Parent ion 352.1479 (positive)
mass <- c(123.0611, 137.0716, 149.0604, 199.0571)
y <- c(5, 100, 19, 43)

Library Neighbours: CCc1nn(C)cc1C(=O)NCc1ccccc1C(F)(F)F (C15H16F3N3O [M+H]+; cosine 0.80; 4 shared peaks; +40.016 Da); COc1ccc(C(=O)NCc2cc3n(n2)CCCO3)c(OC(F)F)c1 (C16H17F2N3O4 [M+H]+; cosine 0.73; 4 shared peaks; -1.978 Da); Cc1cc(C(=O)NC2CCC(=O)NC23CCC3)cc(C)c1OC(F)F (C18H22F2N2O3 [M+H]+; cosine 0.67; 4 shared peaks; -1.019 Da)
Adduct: [M+H]+
Formula: C17H19F2N3O3
Precursor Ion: C17H20F2N3O3+
Smiles: C(=O)(NCc1cc2n(n1)CCCO2)c1cc(C)c(OC(F)F)c(C)c1
Instrument: Bruker timsTOF Pro 2
Collision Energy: 40 eV
